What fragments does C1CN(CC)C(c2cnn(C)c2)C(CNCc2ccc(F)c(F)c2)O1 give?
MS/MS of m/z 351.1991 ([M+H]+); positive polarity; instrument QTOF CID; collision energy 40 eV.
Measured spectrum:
```
(72.082 | 12) [C4H10N+],
(95.062 | 3),
(98.061 | 2) [C5H8NO+],
(109.077 | 16),
(125.072 | 100) [C6H9N2O+],
(127.036 | 53) [C7H5F2+],
(156.063 | 6) [C8H8F2N+],
(196.146 | 33) [C10H18N3O+]
```
Collision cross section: 178.8
